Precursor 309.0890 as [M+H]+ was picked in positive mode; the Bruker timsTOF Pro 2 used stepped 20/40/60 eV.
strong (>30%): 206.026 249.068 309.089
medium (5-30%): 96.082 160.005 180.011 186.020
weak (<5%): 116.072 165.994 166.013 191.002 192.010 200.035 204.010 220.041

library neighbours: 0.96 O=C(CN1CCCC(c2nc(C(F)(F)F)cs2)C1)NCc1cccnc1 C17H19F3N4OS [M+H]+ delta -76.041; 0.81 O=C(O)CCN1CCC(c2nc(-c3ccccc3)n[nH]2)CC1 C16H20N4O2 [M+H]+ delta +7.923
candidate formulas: C9H14ClF5N4 (-3.2 ppm), C12H15F3N2O2S (+3.5 ppm), C14H16N2O4S (-4.4 ppm), C17H15F3S (-9.5 ppm), C16H18Cl2N2 (-9.7 ppm); 65 CHNOPSFCl formulas within 10 ppm
formula: C12H15F3N2O2S
name: 3-{3-[4-(trifluoromethyl)-1,3-thiazol-2-yl]piperidin-1-yl}propanoic acid
smiles: O=C(O)CCN1CCCC(c2nc(C(F)(F)F)cs2)C1
